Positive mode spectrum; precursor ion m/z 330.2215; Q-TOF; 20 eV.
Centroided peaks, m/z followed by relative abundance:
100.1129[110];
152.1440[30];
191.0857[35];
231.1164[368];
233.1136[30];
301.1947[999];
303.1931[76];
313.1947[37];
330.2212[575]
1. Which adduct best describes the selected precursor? [M+H]+
2. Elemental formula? C16H31N3O2S
3. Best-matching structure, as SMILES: CC1CCN(S(=O)(=O)N2CCC(C3NCC3(C)C)CC2)CC1
